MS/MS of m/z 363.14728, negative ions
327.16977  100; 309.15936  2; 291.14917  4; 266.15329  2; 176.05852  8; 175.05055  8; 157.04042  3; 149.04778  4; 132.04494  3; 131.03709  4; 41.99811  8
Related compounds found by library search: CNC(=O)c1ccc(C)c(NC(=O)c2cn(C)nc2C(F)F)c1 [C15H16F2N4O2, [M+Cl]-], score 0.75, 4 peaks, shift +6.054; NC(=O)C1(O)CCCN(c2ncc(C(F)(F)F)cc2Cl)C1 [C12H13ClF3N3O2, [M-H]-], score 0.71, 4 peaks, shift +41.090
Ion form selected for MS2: [M+Cl]-
Molecule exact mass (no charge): 328.1787
Formula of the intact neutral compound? C19H24N2O3
So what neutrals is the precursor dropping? ClH (hydrogen chloride) to 327.16977
Do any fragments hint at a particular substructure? 41.99811 = cyanate
Chemical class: Benzoic acids and derivatives
Can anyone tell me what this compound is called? labetalol
SMILES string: CC(CCc1ccccc1)NCC(O)c1ccc(O)c(C(N)=O)c1
Instrument: Orbitrap ID-X
Energy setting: merged NCE 15/20/60
